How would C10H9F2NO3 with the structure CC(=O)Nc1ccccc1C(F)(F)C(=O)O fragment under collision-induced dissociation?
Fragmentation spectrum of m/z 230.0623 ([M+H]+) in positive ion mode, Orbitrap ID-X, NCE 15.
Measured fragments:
230.0627  0.06
210.0564  0.17
188.0520  1.00
184.0572  0.02
170.0415  0.07
168.0458  0.12
162.0550  0.02
43.0178  0.04
